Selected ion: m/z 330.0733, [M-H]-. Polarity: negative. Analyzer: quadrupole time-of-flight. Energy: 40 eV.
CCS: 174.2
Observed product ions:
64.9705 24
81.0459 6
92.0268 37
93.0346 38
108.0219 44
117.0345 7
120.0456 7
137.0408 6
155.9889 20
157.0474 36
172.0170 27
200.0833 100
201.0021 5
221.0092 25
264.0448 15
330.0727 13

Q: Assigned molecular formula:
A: C13H15F2N3O3S
Q: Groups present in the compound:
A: sulfonamide, benzene ring, pyrazole
Q: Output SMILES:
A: Cn1nccc1CNS(=O)(=O)c1ccc(OCC(F)F)cc1
